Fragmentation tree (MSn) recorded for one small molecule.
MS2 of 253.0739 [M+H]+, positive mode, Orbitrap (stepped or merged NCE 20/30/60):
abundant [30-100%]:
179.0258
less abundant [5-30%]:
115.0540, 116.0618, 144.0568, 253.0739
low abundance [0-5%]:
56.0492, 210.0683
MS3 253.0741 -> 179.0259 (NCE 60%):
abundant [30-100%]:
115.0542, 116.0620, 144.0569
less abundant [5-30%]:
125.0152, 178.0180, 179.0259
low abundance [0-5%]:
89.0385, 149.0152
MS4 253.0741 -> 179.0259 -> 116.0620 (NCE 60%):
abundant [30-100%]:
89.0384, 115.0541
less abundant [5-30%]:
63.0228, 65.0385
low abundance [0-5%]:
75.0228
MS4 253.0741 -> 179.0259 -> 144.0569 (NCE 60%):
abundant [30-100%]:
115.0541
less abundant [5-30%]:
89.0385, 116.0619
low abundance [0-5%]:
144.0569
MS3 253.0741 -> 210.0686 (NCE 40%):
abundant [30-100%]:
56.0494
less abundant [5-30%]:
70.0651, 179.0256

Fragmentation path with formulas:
C12H14ClN2O2+ -(C2H6N2O)-> C10H8ClO+ -(CClO)-> C9H8+
C12H14ClN2O2+ -(C2H6N2O)-> C10H8ClO+ -(Cl)-> C10H8O+
C12H14ClN2O2+ -(CHNO)-> C11H13ClNO+
Molecular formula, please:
C12H13ClN2O2
Which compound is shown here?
4-chloro-9,10-dimethyl-8-oxa-10,12-diazatricyclo[7.3.1.0,2,7]trideca-2,4,6-trien-11-one
Elucidated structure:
CN1C(=O)NC2CC1(C)Oc1ccc(Cl)cc12
